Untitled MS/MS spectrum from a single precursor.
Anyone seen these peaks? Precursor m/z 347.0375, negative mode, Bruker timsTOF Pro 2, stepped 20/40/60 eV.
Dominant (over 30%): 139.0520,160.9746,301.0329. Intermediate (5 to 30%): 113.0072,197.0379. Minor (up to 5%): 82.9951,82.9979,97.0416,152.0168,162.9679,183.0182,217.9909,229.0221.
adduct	[M+HCOO]-
formula	C11H14N2O4S2
smiles	CC1C(=O)NCCN1C(=O)c1cc(S(C)(=O)=O)cs1
